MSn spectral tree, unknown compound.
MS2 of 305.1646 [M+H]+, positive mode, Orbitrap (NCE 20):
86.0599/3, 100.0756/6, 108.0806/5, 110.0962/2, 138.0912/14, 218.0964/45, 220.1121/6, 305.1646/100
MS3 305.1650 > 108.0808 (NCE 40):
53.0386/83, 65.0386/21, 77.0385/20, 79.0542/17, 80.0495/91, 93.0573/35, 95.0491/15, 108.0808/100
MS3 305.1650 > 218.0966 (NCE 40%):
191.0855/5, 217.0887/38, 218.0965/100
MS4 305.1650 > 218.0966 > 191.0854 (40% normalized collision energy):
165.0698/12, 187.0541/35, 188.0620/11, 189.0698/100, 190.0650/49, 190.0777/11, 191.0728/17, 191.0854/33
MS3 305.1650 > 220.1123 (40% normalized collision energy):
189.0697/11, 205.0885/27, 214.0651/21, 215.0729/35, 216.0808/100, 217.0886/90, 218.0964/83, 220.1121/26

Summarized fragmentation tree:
C20H21N2O+ -(C13H11NO)-> C7H10N+
C20H21N2O+ -(C4H9NO)-> C16H12N+ -(CHN)-> C15H11+
C20H21N2O+ -(C4H7NO)-> C16H14N+
1. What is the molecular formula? C20H20N2O
2. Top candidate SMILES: C(#CCn1c2ccccc2c2ccccc21)CN1CCOCC1
